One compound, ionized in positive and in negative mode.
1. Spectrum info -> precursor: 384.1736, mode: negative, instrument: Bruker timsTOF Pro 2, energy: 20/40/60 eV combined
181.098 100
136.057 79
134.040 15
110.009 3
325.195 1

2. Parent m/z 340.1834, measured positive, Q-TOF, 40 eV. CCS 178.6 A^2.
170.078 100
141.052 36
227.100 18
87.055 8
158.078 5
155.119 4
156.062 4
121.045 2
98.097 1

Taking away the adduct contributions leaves 339.1754 from 384.1736 as [M+HCOO]-, 339.1761 from 340.1834 as [M+H]+.
Q: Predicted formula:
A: C17H23F2N3O2
Q: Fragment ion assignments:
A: from the [M+HCOO]- precursor, 181.098 C9H13N2O2-, 136.057 C8H7FN-, 134.040 C8H5FN-
Q: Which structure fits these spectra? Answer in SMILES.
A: NC(=O)CN(CC(=O)NCCc1c(F)cccc1F)C1CCCC1
